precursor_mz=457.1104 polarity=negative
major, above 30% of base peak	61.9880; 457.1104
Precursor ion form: [M+Cl]-
What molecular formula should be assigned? C17H26O12
Instrument: Orbitrap ID-X
Which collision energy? NCE 20/30/60 merged
